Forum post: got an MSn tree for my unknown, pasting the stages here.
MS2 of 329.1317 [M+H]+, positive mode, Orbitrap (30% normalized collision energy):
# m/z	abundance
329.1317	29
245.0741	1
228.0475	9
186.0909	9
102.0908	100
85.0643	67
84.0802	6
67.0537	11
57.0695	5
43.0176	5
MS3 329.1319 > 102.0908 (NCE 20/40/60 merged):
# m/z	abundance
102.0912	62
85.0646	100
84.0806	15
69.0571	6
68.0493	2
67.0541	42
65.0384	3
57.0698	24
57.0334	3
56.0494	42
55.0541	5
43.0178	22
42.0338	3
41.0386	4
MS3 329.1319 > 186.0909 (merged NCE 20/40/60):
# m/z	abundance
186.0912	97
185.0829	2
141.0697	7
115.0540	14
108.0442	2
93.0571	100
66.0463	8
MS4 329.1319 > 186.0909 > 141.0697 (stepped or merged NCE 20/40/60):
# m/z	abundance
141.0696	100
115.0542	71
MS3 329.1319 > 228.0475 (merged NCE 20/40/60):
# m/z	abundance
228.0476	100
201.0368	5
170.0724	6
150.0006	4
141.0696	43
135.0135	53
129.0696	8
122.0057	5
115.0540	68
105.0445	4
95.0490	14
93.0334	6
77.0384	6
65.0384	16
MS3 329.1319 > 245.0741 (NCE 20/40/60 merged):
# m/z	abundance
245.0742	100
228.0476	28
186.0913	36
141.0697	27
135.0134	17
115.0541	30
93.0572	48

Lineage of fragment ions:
C18H21N2O2S+ -(C13H9NOS)-> C5H12NO+
C18H21N2O2S+ -(C6H9NOS)-> C12H12NO+ -(CH3NO)-> C11H9+
C18H21N2O2S+ -(C5H11NO)-> C13H10NOS+
C18H21N2O2S+ -(C5H8O)-> C13H13N2OS+
{"formula": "C18H20N2O2S", "smiles": "c1cc(Oc2ccccc2)ccc1NC(=S)NCC1CCCO1"}
